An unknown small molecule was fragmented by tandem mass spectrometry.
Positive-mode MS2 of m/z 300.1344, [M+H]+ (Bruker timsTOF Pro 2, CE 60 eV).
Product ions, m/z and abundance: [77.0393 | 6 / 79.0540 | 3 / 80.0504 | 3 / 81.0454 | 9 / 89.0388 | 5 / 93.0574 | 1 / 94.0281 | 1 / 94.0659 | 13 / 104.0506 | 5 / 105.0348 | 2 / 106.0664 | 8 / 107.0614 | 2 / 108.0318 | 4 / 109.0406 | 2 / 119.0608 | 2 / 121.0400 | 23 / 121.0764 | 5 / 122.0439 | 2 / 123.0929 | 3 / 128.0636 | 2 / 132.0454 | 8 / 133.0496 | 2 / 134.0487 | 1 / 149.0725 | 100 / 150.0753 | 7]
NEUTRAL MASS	299.1270
PRECURSOR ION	C16H18N3O3+
FRAGMENTS	149.0725 C8H9N2O+, 132.0454 C8H6NO+, 121.0400 C6H5N2O+, 94.0659 C6H8N+, 81.0454 C4H5N2+
FORMULA	C16H17N3O3
SMILES	O=C(O)Cc1cccc(NC(=O)c2cnn3c2CCCC3)c1
